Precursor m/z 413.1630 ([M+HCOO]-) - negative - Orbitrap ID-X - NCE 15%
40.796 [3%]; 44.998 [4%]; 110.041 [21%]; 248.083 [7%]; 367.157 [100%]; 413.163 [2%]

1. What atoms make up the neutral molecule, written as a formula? C20H21FN4O2
2. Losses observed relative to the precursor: CH2O2 (formic acid from the adduct) to 367.157
3. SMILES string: O=C(Nc1ccc(F)cc1)NC1CCN(C(=O)N2CCc3ccccc32)C1
